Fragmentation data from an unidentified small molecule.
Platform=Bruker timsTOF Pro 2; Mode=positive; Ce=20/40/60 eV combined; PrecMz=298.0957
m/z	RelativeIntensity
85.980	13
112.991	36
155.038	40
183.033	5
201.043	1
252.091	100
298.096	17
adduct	[M+H]+
formula	C13H16ClN3O3
smiles	CC(C)c1ncc(Cl)c(C(=O)N2CCCC2C(=O)O)n1
